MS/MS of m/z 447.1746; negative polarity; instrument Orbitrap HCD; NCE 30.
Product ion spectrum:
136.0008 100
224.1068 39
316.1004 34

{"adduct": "[M-H]-", "formula": "C26H28N2O3S"}
